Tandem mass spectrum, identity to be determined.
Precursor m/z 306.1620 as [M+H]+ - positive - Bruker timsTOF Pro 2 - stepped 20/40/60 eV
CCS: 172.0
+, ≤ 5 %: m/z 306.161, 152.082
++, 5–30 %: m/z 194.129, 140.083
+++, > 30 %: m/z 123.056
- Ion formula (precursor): C16H21FN3O2+
- What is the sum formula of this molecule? C16H20FN3O2
- Groups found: amide, benzene ring, pyrazole, aryl fluoride
- Propose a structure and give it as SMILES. CCC(CNC(=O)c1cc(C)n(C)n1)Oc1ccccc1F
- What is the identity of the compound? N-[2-(2-fluorophenoxy)butyl]-1,5-dimethyl-1H-pyrazole-3-carboxamide
